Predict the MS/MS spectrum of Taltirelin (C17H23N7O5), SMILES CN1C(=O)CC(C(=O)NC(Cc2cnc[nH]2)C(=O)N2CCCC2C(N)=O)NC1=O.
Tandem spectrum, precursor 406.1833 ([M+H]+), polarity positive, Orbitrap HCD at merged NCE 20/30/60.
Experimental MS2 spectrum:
- high [over 30%]: 110.0712 [C5H8N3+] 115.0865 [C5H11N2O+] 264.1094 [C11H14N5O3+] 70.0650 [C4H8N+] 292.1045 [C12H14N5O4+]
- mid [5 to 30%]: 406.1836 [C17H24N7O5+] 190.0613 [C9H8N3O2+] 83.0603 [C4H7N2+]
- low [up to 5%]: 233.0673 [C10H9N4O3+] 136.0506 [C6H6N3O+] 93.0446 [C5H5N2+] 127.0502 [C5H7N2O2+]
